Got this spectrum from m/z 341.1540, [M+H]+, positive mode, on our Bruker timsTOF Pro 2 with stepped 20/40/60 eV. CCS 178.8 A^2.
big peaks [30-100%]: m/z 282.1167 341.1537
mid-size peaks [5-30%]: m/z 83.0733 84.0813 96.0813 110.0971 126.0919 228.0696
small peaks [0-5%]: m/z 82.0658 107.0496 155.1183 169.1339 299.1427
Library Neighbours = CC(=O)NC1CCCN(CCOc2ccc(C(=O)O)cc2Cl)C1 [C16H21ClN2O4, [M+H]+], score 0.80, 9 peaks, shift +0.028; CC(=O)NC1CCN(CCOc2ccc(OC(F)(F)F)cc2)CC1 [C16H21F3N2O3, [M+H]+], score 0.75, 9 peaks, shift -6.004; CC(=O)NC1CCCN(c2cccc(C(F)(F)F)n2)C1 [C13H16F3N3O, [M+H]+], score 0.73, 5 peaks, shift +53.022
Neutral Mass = 340.1457
Formula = C16H24N2O4S
Smiles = COc1cccc(S(=O)(=O)CCN2CCCC(NC(C)=O)C2)c1
